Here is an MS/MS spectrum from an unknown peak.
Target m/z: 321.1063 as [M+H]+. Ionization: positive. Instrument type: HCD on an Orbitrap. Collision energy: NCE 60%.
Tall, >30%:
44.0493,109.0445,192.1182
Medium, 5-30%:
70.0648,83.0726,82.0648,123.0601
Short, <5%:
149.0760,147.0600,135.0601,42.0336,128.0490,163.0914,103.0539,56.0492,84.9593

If [M+H]+ is correct, the neutral compound is 321.1063 - 1.0073 = 320.0990 Da.
formula_candidates=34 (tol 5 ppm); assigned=C16H17FN2O2S; error=-1.4 ppm; rdbe=9
Major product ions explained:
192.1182 C12H15FN+, loss of C4H3NO2S
123.0601 C8H8F+, loss of C8H10N2O2S
109.0445 C7H6F+, loss of C9H12N2O2S; fluorobenzyl
83.0726 C5H9N+, loss of C11H9FNO2S
82.0648 C5H8N+, loss of C11H10FNO2S
70.0648 C4H8N+, loss of C12H10FNO2S; pyrrolinium (proline/pyrrolidine immonium)
44.0493 C2H6N+, loss of C14H12FNO2S
Matched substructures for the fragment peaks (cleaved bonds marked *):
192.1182 *CN1CCCC1Cc1ccc(F)cc1
123.0601 *C(*)Cc1ccc(F)cc1
109.0445 *Cc1ccc(F)cc1
70.0648 *C1CCCN1*
The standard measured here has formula C16H17FN2O2S and structure O=C(O)c1csc(CN2CCCC2Cc2ccc(F)cc2)n1.
